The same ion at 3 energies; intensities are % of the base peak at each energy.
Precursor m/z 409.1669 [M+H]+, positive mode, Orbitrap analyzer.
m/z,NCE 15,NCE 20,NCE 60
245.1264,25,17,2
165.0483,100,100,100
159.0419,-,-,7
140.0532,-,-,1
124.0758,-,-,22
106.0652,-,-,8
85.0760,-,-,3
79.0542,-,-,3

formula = C20H23F3N4S
smiles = Cc1cc(C)nc(NC(=S)N2CCN(Cc3ccc(C(F)(F)F)cc3)CC2)c1
